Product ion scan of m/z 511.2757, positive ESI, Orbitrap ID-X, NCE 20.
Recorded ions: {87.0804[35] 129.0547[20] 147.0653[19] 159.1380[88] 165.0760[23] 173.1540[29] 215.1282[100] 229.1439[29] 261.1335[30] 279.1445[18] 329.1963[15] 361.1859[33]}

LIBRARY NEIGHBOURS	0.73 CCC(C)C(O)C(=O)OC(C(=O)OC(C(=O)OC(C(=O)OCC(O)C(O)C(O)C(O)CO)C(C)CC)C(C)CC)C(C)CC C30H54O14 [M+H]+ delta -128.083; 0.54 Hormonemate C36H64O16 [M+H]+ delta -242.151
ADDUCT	[M+H]+
NEUTRAL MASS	510.2676
FORMULA	C23H42O12
FRAGMENTS	215.1282 C11H19O4+, 159.1380 C9H19O2+, 87.0804 C5H11O+
CLASS	Peptidomimetics / Depsipeptides
SMILES	CCC(C)C(O)C(=O)OC(C(=O)OC(C(=O)OCC(O)C(O)C(O)C(O)CO)C(C)CC)C(C)C
